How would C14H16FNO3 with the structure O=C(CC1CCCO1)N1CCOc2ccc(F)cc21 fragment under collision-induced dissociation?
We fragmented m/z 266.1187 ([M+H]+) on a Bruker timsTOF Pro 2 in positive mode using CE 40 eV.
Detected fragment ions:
67.0545 7
71.0492 100
83.0287 4
97.0451 4
104.0501 6
109.0454 2
111.0248 9
124.0562 27
125.0395 8
126.0348 3
132.0448 6
134.0403 4
138.0354 16
152.0513 66
154.0670 36
180.0461 48
CCS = 155.8
